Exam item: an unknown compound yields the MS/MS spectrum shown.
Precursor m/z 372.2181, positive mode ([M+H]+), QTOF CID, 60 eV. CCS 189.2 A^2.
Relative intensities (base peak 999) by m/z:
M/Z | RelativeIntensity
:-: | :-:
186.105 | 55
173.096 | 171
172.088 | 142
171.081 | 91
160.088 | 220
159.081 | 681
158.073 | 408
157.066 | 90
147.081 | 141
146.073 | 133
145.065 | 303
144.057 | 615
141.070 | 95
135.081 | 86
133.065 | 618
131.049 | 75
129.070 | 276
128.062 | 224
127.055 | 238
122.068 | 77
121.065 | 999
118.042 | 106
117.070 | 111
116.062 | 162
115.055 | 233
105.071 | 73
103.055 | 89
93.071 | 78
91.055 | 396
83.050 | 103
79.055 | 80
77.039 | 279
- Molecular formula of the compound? C22H29NO4
- What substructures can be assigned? amide; methoxy; benzene ring; morpholine
- Structure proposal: COc1ccc(C2(C(=O)N3CCOC4(CCOC4)C3)CC3(CCC3)C2)cc1
